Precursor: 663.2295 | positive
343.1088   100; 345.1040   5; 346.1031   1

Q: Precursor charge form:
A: [2M+Na]+
Q: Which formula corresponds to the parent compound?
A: C16H20N2O3S
Q: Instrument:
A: Bruker timsTOF Pro 2
Q: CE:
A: 20 eV
Q: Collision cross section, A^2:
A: 247.7
